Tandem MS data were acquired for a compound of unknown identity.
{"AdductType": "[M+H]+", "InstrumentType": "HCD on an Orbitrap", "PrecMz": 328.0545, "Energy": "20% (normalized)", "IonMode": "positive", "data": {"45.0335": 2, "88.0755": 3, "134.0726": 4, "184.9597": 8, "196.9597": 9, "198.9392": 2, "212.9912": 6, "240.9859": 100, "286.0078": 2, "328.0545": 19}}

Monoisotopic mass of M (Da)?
327.0470
Precursor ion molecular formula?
C14H19BrNO3+
Can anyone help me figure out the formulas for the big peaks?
240.9859 C10H10BrO2+; 196.9597 C8H6BrO+; 184.9597 C7H6BrO+
Propose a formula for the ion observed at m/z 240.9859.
C10H10BrO2+
Which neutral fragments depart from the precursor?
C4H9NO (morpholine) to 240.9859
Formula:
C14H18BrNO3
What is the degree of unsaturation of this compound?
6
Anyone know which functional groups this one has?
amide, benzene ring, morpholine, aryl bromide
Structure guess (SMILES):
CCCOc1ccc(Br)cc1C(=O)N1CCOCC1
